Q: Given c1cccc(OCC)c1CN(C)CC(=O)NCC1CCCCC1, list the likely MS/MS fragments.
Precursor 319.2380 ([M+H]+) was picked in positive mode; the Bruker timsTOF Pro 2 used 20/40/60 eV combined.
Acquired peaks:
picco 65.0389: 28 (C5H5+)
picco 77.0389: 71 (C6H5+)
picco 79.0547: 56 (C6H7+)
picco 91.0550: 719 (C7H7+)
picco 105.0705: 25 (C8H9+)
picco 107.0500: 149 (C7H7O+)
picco 107.0864: 108 (C8H11+)
picco 115.0550: 29 (C9H7+)
picco 117.0708: 36 (C9H9+)
picco 135.0815: 999 (C9H11O+)
picco 319.2386: 328 (C19H31N2O2+)
CCS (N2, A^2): 183.1
